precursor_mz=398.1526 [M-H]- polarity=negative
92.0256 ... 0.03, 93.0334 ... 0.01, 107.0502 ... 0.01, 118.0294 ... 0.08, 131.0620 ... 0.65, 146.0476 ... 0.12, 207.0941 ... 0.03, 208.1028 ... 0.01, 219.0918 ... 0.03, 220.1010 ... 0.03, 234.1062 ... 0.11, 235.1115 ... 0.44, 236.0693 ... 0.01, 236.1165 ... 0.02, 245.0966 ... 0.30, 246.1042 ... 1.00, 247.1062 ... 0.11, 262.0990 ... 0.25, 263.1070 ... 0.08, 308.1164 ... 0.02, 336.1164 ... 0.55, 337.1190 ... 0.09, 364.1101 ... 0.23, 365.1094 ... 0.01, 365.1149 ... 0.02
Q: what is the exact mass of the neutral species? 399.1583. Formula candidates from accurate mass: C21H28ClF2NS (-0.1 ppm), C24H21N3O3 (+4.0 ppm), C14H27FN3O7P (+7.0 ppm), C18H23F6NO2 (-8.6 ppm), C20H30ClNO3S (-9.1 ppm); 111 CHNOPSFCl formulas within 10 ppm. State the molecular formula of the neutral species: C24H21N3O3. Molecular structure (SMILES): COc1cccc(C(=O)Nc2ccc(C)cc2-c2nc3ccc(C)cc3nc2O)c1. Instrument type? Bruker timsTOF Pro 2. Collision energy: 60 eV. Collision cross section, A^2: 206.4.
